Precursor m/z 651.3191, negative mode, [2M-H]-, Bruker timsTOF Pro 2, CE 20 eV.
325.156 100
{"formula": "C19H22N2O3"}
